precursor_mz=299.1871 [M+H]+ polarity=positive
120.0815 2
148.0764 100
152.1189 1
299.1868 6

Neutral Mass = 298.1794
Formula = C17H22N4O
Fragments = 148.0764 C9H10NO+
Groups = amide; pyridine; piperidine; pyrazole
Smiles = c1(CCCC(=O)N2CCCC(n3cccn3)C2)ccccn1
Instrument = Bruker timsTOF Pro 2
Collision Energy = 20 eV
Ccs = 167.8
